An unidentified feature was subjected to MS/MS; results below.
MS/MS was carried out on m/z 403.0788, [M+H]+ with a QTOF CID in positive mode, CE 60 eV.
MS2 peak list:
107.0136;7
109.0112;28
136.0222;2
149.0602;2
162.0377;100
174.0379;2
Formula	C19H18N2O4S2
Smiles	O=S(=O)(c1ccc2c(c1)OCCCO2)N1CC(c2nc3ccccc3s2)C1
